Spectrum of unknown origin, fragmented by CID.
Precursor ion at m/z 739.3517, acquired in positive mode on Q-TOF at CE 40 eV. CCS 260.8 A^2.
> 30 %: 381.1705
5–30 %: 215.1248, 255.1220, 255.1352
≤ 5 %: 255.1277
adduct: [2M+Na]+
formula: C19H23FN4O2
smiles: Cc1ccc(F)c(OCC(=O)N2CCCC2c2ccc(N(C)C)nn2)c1
name: 1-{2-[6-(dimethylamino)pyridazin-3-yl]pyrrolidin-1-yl}-2-(2-fluoro-5-methylphenoxy)ethan-1-one
